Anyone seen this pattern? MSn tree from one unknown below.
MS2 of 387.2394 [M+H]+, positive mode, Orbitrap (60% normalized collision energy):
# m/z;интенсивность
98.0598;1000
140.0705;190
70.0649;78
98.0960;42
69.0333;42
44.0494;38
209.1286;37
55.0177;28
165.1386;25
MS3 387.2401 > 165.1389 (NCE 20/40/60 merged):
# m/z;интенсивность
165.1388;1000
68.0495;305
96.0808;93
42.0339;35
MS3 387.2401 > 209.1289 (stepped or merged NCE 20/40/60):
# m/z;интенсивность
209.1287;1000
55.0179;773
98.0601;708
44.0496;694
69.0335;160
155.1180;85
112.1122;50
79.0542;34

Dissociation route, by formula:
C21H31N4O3+ -(C11H14N2O3)-> C10H17N2+
C21H31N4O3+ -(C10H14N2O)-> C11H17N2O2+
FORMULA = C21H30N4O3
SMILES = CN(CC1CCN(C(=O)Nc2ccccc2)CC1)C(=O)CCN1CCCC1=O
